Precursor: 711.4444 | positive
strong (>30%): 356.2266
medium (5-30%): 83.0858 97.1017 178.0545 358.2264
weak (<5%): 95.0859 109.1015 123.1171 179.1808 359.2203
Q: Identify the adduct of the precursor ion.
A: [2M+H]+
Q: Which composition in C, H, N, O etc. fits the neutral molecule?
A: C19H33NO3S
Q: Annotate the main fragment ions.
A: 356.2266 C19H34NO3S+, 178.0545 C6H12NO3S+, 97.1017 C7H13+
Q: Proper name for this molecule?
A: N-({[1,1'-bi(cyclohexane)]-1-yl}methyl)-1,1-dioxo-1lambda6-thiane-2-carboxamide
Q: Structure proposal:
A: O=C(NCC1(C2CCCCC2)CCCCC1)C1CCCCS1(=O)=O
Q: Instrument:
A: Bruker timsTOF Pro 2
Q: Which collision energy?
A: stepped 20/40/60 eV
Q: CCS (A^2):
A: 272.4
